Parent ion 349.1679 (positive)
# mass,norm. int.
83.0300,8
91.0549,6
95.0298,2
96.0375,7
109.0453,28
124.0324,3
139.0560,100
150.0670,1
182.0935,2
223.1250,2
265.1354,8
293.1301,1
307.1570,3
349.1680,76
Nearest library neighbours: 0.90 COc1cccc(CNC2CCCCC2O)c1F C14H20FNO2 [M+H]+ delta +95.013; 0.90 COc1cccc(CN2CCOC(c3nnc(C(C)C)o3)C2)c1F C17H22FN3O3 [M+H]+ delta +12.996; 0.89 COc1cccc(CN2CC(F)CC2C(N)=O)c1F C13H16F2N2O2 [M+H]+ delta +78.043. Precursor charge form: [M+H]+. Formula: C17H21FN4O3. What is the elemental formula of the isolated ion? C17H22FN4O3+. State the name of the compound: N-{1-[(2-fluoro-5-methoxyphenyl)methyl]-3-(3-methyl-1,2,4-oxadiazol-5-yl)pyrrolidin-3-yl}acetamide. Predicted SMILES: COc1ccc(F)c(CN2CCC(NC(C)=O)(c3nc(C)no3)C2)c1. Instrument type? Bruker timsTOF Pro 2. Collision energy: stepped 20/40/60 eV. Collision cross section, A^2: 181.5.
